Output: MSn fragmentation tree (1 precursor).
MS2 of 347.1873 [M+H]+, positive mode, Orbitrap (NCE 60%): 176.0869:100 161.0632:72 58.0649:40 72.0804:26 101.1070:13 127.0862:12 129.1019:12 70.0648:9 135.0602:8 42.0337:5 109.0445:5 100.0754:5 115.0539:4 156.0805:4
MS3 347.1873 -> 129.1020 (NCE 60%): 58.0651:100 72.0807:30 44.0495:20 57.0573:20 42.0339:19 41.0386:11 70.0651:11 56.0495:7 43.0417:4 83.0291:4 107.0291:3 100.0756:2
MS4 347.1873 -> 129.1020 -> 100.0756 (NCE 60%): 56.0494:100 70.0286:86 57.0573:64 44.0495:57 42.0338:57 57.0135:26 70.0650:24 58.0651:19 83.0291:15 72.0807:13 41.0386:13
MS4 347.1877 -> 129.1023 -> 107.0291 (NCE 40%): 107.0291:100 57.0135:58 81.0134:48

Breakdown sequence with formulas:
C18H24FN4O2+ -(C12H11FN2O)-> C6H13N2O+ -(CH3N)-> C5H10NO+
What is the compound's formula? C18H23FN4O2. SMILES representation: CC1CN(C(=O)NCCc2cn(C)c3cc(F)ccc23)CC(=O)N1C.
